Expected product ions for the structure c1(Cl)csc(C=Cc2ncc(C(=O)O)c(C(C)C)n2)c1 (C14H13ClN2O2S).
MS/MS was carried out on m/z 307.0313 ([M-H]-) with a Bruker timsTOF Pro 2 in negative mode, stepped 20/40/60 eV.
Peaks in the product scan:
# Major, 30-100%
235.011 263.042
# Moderate, 5-30%
199.034 220.995 227.066
# Minor, 0-5%
116.957 155.062 248.018 307.031
Collision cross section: 180.1
